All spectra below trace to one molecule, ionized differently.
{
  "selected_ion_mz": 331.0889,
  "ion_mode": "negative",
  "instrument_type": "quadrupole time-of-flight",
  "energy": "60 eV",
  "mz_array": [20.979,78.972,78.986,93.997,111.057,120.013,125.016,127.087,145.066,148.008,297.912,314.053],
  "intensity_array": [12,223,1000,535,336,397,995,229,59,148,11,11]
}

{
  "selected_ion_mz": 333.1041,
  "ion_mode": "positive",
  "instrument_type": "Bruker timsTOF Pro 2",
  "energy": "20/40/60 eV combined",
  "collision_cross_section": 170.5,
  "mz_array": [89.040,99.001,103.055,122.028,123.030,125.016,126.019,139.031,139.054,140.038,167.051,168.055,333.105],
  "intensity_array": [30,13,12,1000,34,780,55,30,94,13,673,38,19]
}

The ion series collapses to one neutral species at 332.0962 from 331.0889 as [M-H]-; 332.0968 from 333.1041 as [M+H]+.
1. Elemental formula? C14H21ClN2O3S
2. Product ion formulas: from the [M+H]+ precursor, 122.028 C3H8NO2S+
3. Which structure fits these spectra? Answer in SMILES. CC(NS(C)(=O)=O)C(=O)NC(C)(C)Cc1ccccc1Cl
